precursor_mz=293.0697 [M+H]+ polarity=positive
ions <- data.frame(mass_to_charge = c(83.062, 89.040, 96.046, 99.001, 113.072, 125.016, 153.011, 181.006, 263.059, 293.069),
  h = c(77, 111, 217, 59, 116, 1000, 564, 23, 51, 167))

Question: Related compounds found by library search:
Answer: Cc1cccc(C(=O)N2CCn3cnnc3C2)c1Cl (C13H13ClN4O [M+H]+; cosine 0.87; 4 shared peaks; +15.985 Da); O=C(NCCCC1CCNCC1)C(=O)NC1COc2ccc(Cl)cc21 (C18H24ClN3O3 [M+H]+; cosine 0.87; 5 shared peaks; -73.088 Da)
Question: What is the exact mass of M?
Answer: 292.0615
Question: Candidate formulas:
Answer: C14H13ClN2O3 (+3.3 ppm), C12H9FN4O4 (+5.6 ppm), C9H19ClFO5P (-6.3 ppm); 58 CHNOPSFCl formulas within 10 ppm
Question: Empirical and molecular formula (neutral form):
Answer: C14H13ClN2O3
Question: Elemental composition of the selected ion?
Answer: C14H14ClN2O3+
Question: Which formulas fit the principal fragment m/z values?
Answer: 153.011 C8H6ClO+; 125.016 C7H6Cl+; 113.072 C5H9N2O+
Question: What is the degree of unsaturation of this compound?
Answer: 9
Question: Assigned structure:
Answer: Clc1ccc2c(c1)CC(c1nc(C3CCOC3)no1)O2
Question: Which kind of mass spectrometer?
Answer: Bruker timsTOF Pro 2
Question: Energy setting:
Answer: 20/40/60 eV combined
